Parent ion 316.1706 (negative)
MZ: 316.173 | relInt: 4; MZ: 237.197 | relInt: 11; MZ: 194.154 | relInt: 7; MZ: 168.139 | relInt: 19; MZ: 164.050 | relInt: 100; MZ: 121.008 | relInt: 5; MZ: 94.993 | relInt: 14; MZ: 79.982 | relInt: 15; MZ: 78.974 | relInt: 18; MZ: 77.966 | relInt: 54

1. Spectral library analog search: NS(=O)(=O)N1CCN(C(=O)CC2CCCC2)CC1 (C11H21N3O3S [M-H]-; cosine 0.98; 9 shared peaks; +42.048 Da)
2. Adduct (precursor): [M-H]-
3. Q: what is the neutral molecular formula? C14H27N3O3S
4. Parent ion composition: C14H26N3O3S-
5. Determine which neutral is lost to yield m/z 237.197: HNO2S
6. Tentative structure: NS(=O)(=O)N1CCN(C(=O)CCCC2CCCCC2)CC1
7. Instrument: Bruker timsTOF Pro 2
8. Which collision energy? 40 eV
9. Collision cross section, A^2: 187.9
